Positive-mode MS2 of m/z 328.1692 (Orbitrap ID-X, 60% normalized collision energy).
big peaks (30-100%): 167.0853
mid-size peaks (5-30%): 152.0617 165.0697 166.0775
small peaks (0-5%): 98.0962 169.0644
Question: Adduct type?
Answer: [M+H]+
Question: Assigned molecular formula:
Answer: C23H21NO
Question: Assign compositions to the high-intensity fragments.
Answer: 167.0853 C13H11+, 166.0775 C13H10+, 165.0697 C13H9+
Question: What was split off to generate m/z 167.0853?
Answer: C10H11NO
Question: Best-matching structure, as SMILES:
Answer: O=C(NC(c1ccccc1)c1ccccc1)C1CC1c1ccccc1
